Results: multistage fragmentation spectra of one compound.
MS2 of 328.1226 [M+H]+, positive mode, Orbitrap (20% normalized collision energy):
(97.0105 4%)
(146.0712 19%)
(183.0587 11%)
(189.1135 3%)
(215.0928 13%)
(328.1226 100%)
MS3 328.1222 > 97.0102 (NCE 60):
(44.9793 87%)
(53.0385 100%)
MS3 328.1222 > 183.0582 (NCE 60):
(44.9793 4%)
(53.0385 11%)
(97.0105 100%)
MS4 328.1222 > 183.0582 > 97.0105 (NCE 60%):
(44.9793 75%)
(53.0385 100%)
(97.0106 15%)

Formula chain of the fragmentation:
C16H18N5OS+ -(C11H13N5O)-> C5H5S+
C16H18N5OS+ -(C8H7N3)-> C8H11N2OS+ -(C3H6N2O)-> C5H5S+
Give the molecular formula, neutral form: C16H17N5OS. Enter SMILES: O=C(NCCn1cc(-c2ccncc2)cn1)NCc1cccs1.
